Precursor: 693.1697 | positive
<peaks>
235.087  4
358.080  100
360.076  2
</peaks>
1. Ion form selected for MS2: [2M+Na]+
2. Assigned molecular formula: C15H17ClF3NO2
3. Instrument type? Bruker timsTOF Pro 2
4. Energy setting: 60 eV
5. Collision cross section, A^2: 246.9
